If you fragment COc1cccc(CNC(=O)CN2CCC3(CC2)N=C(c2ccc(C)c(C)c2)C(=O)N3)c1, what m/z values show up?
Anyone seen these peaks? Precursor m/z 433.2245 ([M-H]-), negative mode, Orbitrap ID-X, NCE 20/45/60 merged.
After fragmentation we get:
41.9982; 18 (CNO-)
193.0979; 29 (C10H13N2O2-)
205.0976; 20 (C11H13N2O2-)
213.1028; 37 (C13H13N2O-)
219.1132; 13 (C12H15N2O2-)
227.1185; 13 (C14H15N2O-)
240.1139; 14 (C14H14N3O-)
433.2242; 100 (C25H29N4O3-)
